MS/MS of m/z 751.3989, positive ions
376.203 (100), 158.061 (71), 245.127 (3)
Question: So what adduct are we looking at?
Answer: [2M+H]+
Question: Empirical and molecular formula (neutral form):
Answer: C23H25N3O2
Question: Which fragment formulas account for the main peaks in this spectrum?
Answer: 376.203 C23H26N3O2+; 158.061 C10H8NO+
Question: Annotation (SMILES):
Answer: c1ccccc1CN1CCOC2CN(C(=O)c3cn(C)c4ccccc34)CC21
Question: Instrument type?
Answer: Bruker timsTOF Pro 2
Question: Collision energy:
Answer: 40 eV
Question: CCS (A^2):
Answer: 276.7
